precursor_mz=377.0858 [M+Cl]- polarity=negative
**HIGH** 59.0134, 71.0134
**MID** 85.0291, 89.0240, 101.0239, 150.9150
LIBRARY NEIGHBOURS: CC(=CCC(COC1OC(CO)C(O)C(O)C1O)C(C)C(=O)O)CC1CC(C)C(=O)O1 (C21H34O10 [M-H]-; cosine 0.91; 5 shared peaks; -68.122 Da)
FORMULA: C12H22O11
CLASS: Fatty Acyls / Fatty acyl glycosides
SMILES: O=CC(O)C(O)C(O)C(O)COC1OC(CO)C(O)C(O)C1O
NAME: Melibiose, pure
INSTRUMENT: Orbitrap ID-X
COLLISION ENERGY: NCE 60%
